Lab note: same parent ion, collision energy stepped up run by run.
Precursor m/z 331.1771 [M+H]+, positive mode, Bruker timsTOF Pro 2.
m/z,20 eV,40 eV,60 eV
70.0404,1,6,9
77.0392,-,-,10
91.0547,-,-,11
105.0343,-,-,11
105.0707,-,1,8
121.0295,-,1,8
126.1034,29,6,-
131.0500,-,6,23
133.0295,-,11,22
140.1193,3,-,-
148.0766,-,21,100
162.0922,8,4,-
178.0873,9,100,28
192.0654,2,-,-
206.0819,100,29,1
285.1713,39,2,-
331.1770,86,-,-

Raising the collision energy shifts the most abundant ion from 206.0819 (C11H12NO3+) to 148.0766 (C9H10NO+).
formula	C17H22N4O3
smiles	C(=O)(O)C1c2ccccc2OCCN1Cc1ncnn1CC(C)C
name	4-{[1-(2-methylpropyl)-1H-1,2,4-triazol-5-yl]methyl}-2,3,4,5-tetrahydro-1,4-benzoxazepine-5-carboxylic acid
